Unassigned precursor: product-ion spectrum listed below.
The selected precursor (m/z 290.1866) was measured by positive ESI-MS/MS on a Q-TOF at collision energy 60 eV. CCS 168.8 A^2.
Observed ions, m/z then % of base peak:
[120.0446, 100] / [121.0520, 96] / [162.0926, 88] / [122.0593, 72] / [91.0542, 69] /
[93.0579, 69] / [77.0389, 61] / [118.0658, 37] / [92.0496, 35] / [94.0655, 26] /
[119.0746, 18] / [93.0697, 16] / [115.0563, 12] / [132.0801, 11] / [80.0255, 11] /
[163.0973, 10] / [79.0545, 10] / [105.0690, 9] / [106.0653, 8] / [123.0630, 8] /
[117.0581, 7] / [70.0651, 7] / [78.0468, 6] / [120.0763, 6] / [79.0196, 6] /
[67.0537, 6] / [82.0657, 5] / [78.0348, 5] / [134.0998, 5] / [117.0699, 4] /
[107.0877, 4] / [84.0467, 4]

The [M+H]+ assignment implies a neutral mass of 290.1866 - 1.0073 = 289.1793 Da.
At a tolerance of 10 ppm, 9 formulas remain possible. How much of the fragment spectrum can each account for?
C16H23N3O2 +1.0 ppm, 92%
C9H23N9S -1.3 ppm, 64%
C11H24ClN7 +4.0 ppm, 54%
C9H20FN9O +6.4 ppm, 78%
Fragment-based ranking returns C16H23N3O2; error = +1.0 ppm, RDBE = 7.
Annotated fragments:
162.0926 C10H12NO+, loss of C6H12N2O
122.0593 C7H8NO+, loss of C9H16N2O
121.0520 C7H7NO+, loss of C9H17N2O
120.0446 C7H6NO+, loss of C9H18N2O
93.0579 C6H7N+, loss of C10H17N2O2
91.0542 C7H7+, loss of C9H17N3O2
77.0389 C6H5+, loss of C10H19N3O2
Observed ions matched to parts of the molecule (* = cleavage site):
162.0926 *C(=O)c1cc(C)n(C2CC2)c1C
122.0593 *C(=O)c1cc(C)n(*)c1C
121.0520 *C(=O)c1cc(C)n(*)c1C
120.0446 *C(=O)c1cc(C)n(*)c1C
Output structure Cc1cc(C(=O)N2CCC(CC(N)=O)C2)c(C)n1C1CC1, formula C16H23N3O2.
Similar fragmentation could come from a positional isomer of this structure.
